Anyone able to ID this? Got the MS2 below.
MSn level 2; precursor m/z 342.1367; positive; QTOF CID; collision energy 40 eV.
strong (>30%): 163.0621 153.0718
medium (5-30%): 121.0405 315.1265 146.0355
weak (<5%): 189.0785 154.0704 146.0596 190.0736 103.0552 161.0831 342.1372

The [M+H]+ assignment implies a neutral mass of 342.1367 - 1.0073 = 341.1294 Da.
Searched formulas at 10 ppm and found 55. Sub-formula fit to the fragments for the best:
C14H17F2N5O3 -1.5 ppm, 100%
C17H16FN5O2 +1.8 ppm, 100%
C12H17ClFN9 +4.3 ppm, 100%
C17H19N5OS -4.7 ppm, 100%
C20H15N5O +5.2 ppm, 100%
Explained-intensity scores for C17H16FN5O2 and C20H15N5O are indistinguishable; the molecular formula is C17H16FN5O2 (+1.8 ppm, RDBE 12).
Taking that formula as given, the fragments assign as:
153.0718 C9H10FO+, loss of C8H7N5O
146.0596 C9H8NO+, loss of C8H9FN4O
Substructure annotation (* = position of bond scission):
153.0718 *C(C)c1c(F)cccc1OC
146.0596 *NC(C)c1c(*)cccc1OC
Pretty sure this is COc1cccc(F)c1C(C)NC(=O)c1ccnc(-n2cncn2)c1 - formula checks out as C17H16FN5O2.
